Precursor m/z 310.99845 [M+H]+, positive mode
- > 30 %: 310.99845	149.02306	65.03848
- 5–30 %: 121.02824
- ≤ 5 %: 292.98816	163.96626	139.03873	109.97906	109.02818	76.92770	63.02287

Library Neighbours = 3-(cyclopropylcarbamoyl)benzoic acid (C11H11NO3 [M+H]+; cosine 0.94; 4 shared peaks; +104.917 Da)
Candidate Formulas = C13H8Cl2N2O3 (-0.1 ppm), C7H13F2O5PS2 (+0.5 ppm), C11H10Cl2F2N2S (+0.6 ppm), C6H9F3N2O5S2 (+2.2 ppm), C8H6F3N4O2PS (+3.4 ppm); 40 CHNOPSFCl formulas within 5 ppm
Formula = C13H8Cl2N2O3
Fragments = 149.02306 C8H5O3+; 121.02824 C7H5O2+; 65.03848 C5H5+
Rdbe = 10
Smiles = O=C(Nc1ncc(Cl)cc1Cl)c1ccc2c(c1)OCO2
Instrument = Orbitrap ID-X, MSn scans merged into one pseudo-MS2
Collision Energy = NCE 20/30/40/60 merged
